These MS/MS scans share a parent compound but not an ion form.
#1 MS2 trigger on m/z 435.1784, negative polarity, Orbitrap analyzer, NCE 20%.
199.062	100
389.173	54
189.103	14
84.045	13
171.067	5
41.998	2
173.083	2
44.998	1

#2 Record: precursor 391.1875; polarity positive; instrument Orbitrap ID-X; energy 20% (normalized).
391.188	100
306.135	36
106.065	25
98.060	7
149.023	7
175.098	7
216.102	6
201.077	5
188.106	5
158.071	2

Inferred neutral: 390.1802 from 435.1784 as [M+HCOO]-; 390.1802 from 391.1875 as [M+H]+
Question: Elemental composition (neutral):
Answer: C21H22N6O2
Question: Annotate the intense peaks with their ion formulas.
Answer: from the [M+H]+ precursor, 306.135 C17H16N5O+; 201.077 C10H9N4O+; 175.098 C9H11N4+; 106.065 C7H8N+; 98.060 C5H8NO+
Question: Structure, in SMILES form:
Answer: c1nc(-n2ccnc2)ccc1CNC(=O)Nc1ccc(CN2CCCC2=O)cc1
